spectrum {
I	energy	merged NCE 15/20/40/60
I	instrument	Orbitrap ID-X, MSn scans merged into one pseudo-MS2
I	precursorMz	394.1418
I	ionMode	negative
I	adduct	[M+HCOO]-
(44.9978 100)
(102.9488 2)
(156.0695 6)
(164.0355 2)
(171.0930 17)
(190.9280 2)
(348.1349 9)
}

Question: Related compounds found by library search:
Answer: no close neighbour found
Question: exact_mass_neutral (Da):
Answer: 349.1426
Question: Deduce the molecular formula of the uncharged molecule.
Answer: C20H19N3O3
Question: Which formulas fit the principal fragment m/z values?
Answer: 348.1349 C20H18N3O3-, 171.0930 C11H11N2-, 156.0695 C10H8N2-, 44.9978 CHO2-
Question: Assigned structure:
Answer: Cn1nccc1-c1ccc(CCNC(=O)c2ccc3c(c2)OCO3)cc1
